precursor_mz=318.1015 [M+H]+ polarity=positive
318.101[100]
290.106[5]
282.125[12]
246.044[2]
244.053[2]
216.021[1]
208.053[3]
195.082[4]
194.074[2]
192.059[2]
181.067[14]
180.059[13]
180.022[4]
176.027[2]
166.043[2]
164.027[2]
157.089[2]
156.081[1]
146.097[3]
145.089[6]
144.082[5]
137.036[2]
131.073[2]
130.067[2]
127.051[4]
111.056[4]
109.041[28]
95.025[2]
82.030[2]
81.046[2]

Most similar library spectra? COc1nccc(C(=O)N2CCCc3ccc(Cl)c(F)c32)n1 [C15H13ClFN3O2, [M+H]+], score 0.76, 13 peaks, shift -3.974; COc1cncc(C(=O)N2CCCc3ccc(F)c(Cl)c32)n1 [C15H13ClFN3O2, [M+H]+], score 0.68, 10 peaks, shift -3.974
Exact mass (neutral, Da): 317.0931
Empirical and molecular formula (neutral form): C16H16ClN3O2
Losses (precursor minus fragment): CO (carbon monoxide) to 290.106; ClH (hydrogen chloride) to 282.125
Predicted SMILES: COc1nccc(C(=O)N2CCCc3ccc(Cl)c(C)c32)n1
Identify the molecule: 7-chloro-1-(2-methoxypyrimidine-4-carbonyl)-8-methyl-1,2,3,4-tetrahydroquinoline
MS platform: Bruker timsTOF Pro 2
Collision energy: 20/40/60 eV combined
